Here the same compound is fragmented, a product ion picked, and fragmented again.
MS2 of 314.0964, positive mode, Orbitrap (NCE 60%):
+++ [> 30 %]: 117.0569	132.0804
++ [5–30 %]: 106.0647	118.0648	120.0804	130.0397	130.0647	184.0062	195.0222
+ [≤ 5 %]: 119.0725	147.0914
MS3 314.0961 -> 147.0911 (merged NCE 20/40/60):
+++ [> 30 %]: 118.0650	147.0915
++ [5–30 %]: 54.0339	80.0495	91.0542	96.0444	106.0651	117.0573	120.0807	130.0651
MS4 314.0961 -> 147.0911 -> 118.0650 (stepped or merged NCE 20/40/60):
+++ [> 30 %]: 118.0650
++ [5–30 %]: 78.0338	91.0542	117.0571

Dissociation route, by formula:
C16H16N3O2S+ -(C7H5NO2S)-> C9H11N2+ -(CH3N)-> C8H8N+
Adduct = [M+H]+
Formula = C16H15N3O2S
Smiles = O=S1(=O)N=C(N2CCC(c3ccccn3)C2)c2ccccc21
